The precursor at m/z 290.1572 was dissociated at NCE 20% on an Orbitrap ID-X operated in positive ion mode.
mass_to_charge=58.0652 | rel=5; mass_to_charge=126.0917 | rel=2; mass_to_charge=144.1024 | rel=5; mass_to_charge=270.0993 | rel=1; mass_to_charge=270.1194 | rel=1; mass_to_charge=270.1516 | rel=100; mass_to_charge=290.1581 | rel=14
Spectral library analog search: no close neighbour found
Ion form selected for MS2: [M+H]+
Monoisotopic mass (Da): 289.1489
What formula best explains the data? C14H21F2NO3
Which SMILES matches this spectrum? O=C(O)CC1CCN(C(=O)C2CCC(F)(F)CC2)CC1
